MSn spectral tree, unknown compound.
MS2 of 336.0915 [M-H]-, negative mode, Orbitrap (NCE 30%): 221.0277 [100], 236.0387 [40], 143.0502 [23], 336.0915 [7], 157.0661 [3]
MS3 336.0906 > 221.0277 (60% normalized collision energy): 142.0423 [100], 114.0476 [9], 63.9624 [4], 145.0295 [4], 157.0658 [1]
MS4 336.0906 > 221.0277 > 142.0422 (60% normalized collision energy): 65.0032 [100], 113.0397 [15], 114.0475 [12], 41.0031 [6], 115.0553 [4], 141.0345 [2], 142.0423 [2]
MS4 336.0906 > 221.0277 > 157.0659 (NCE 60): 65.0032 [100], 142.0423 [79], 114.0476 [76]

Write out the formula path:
C16H18NO5S- -(C5H9NO2)-> C11H9O3S- -(CH3O2S)-> C10H6O-
C16H18NO5S- -(C5H9NO2)-> C11H9O3S- -(O2S)-> C11H9O-
FORMULA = C16H19NO5S
SMILES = COc1ccc(S(=O)(=O)NC(C(=O)O)C(C)C)c2ccccc12
